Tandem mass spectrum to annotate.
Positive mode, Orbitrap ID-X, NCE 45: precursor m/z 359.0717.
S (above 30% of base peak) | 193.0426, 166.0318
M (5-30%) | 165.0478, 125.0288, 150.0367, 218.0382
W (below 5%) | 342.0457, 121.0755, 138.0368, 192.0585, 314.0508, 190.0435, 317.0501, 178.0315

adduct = [M+H]+
precursor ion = C17H16ClN4OS+
formula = C17H15ClN4OS
rdbe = 12
groups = amide; aniline nitrogen; benzene ring; pyridine; thiazole; aryl chloride
smiles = Cc1ccnc(Nc2ncc(C(=O)Nc3c(C)cccc3Cl)s2)c1
